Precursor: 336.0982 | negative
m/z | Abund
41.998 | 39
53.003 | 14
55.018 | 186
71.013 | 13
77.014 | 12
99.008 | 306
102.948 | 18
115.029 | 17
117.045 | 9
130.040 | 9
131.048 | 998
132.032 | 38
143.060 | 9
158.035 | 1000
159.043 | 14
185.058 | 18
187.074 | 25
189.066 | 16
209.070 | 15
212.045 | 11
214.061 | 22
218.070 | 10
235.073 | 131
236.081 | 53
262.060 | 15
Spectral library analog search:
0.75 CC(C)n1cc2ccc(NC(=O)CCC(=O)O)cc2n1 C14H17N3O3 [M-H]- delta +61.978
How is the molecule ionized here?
[M-H]-
Formula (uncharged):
C18H15N3O4
Fragment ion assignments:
158.035 C8H4N3O-, 131.048 C7H5N3-, 99.008 C4H3O3-
Putative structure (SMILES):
c1ccccc1C(=O)n1ncc2cc(NC(=O)CCC(=O)O)ccc21
Instrument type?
Orbitrap ID-X
CE:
NCE 60
